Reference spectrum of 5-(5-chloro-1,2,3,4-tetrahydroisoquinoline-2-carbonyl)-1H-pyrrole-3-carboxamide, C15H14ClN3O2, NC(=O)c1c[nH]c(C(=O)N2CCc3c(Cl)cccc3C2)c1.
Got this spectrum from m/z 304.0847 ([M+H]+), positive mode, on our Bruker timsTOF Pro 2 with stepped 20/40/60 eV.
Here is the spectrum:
ProductMz	relative abundance
94.0294	379
120.0087	777
137.0354	873
151.0318	161
168.0583	999
194.0376	515
261.0796	180
304.0858	518
Collision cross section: 178.6
